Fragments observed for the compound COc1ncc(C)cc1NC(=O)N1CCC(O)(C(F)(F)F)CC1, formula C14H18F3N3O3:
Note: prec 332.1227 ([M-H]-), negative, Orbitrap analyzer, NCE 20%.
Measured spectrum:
DOMINANT (> 30 %) at m/z 262.1198 [C13H16N3O3-], 41.9982 [CNO-].
INTERMEDIATE (5–30 %) at m/z 137.0719 [C7H9N2O-], 68.9955 [CF3-], 98.0609 [C5H8NO-], 180.0778 [C8H10N3O2-], 332.1233 [C14H17F3N3O3-], 168.0641 [C6H9F3NO-].
MINOR (≤ 5 %) at m/z 192.0778 [C9H10N3O2-].
